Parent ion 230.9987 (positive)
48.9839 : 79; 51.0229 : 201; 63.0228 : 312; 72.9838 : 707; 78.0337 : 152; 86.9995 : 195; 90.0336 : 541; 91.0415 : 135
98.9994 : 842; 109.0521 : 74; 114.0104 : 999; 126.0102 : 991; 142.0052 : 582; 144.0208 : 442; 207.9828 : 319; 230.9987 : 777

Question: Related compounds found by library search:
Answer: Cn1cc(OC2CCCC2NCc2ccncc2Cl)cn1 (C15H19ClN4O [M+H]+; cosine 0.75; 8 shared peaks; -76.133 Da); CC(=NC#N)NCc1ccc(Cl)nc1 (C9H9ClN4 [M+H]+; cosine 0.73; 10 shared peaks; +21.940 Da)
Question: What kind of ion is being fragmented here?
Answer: [M+H]+
Question: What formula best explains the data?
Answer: C8H7ClN2O2S
Question: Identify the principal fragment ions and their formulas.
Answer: 126.0102 C6H5ClN+, 91.0415 C6H5N+, 90.0336 C6H4N+
Question: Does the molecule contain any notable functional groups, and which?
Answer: aniline nitrogen, sulfonamide, benzene ring, aryl chloride
Question: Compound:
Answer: diazoxide
Question: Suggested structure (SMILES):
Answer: CC1=NS(=O)(=O)c2cc(Cl)ccc2N1
Question: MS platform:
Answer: Orbitrap ID-X, MSn scans merged into one pseudo-MS2
Question: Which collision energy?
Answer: stepped or merged NCE 20/30/40/60
